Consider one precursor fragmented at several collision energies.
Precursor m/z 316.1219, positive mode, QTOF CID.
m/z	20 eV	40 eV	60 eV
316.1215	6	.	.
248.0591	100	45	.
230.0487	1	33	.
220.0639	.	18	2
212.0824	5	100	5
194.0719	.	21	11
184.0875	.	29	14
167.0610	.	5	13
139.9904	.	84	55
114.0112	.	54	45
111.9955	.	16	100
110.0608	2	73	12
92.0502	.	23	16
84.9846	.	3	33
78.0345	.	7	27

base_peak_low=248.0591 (C12H11ClN3O+); base_peak_high=111.9955 (C5H3ClN+)
ADDUCT	[M+H]+
FRAGMENTS	248.0591 C12H11ClN3O+, 230.0487 C12H9ClN3+, 220.0639 C11H11ClN3+, 212.0824 C12H10N3O+, 194.0719 C12H8N3+, 184.0875 C11H10N3+, 167.0610 C11H7N2+, 139.9904 C6H3ClNO+
FORMULA	C17H18ClN3O
SMILES	O=C(Nc1cccc(NC2CCCC2)c1)c1ccncc1Cl
